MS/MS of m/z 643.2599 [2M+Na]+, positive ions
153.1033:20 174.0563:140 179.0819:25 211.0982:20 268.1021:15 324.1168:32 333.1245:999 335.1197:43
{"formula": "C15H22N2O3S", "fragments": "333.1245 C15H22N2NaO3S+", "smiles": "CN(CC(=O)N1CCCCCc2ccccc21)S(C)(=O)=O", "instrument": "Bruker timsTOF Pro 2", "collision_energy": "60 eV", "ccs": "249.7"}
